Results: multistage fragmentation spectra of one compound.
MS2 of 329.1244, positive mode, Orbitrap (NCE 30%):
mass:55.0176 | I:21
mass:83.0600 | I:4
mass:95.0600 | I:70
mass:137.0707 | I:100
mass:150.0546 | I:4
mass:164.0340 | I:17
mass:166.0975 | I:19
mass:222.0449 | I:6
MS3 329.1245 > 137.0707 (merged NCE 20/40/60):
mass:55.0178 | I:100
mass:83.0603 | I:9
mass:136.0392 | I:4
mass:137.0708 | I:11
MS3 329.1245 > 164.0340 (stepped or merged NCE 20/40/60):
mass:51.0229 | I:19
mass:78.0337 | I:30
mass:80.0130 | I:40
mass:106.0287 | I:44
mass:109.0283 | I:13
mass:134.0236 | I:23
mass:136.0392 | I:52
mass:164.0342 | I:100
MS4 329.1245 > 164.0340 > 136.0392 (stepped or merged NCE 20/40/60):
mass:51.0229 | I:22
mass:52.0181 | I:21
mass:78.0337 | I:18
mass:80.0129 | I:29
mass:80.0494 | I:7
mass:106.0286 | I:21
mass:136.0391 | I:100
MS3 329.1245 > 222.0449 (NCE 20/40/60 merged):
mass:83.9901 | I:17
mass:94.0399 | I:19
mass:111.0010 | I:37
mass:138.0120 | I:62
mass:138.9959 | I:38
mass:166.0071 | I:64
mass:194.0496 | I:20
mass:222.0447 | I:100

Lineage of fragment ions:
C16H17N4O4+ -(C9H8N2O3)-> C7H9N2O+
C16H17N4O4+ -(C8H11N3O)-> C8H6NO3+ -(CO)-> C7H6NO2+
1. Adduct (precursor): [M+H]+
2. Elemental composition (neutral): C16H16N4O4
3. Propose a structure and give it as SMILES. O=C(Nc1ccc2c(c1)OCO2)N1CC(c2nc(C3CC3)no2)C1
